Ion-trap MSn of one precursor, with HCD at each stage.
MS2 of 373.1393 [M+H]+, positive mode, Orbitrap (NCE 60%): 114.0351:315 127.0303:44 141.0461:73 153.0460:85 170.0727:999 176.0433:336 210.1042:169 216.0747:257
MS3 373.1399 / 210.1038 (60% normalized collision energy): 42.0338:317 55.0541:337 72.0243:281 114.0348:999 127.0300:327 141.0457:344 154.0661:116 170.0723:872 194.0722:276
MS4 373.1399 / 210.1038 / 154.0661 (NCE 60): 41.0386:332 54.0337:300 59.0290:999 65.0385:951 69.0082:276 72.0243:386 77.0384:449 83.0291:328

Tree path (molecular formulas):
C15H17F4N6O+, minus C5H4F3N3 gives C10H13FN3O+, minus C2H4N2 gives C8H9FNO+
Question: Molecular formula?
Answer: C15H16F4N6O
Question: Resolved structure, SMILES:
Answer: Cc1nc(N(C)CC2CN(c3cc(C(F)(F)F)ncn3)C2)[nH]c(=O)c1F
